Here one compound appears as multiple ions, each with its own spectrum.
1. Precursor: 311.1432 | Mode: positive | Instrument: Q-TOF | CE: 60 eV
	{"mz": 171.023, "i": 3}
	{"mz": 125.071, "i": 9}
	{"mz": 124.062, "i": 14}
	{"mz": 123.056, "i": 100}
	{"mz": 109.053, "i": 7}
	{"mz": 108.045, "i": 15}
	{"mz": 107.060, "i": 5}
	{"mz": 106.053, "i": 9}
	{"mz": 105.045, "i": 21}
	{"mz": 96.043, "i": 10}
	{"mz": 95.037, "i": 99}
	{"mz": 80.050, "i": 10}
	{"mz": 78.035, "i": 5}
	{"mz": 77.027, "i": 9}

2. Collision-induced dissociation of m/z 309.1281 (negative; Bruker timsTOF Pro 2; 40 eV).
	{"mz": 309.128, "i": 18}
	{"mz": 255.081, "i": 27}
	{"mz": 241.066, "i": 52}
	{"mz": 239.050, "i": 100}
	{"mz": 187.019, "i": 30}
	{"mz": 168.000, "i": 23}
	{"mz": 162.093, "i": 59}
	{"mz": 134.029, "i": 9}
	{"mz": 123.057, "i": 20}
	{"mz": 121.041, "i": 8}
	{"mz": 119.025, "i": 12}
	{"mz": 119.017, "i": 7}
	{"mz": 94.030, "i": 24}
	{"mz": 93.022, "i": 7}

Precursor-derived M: 310.1359 from 311.1432 as [M+H]+; 310.1354 from 309.1281 as [M-H]-.
1. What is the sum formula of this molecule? C15H22N2O3S
2. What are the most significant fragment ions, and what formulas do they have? from the [M-H]- precursor, 255.081 C11H15N2O3S-; 241.066 C10H13N2O3S-; 239.050 C10H11N2O3S-; 162.093 C10H12NO-; 94.030 C5H4NO-
3. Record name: N-{[6-(cyclopentyloxy)pyridin-3-yl]methyl}-1-methylcyclopropane-1-sulfonamide
4. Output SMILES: CC1(S(=O)(=O)NCc2ccc(OC3CCCC3)nc2)CC1
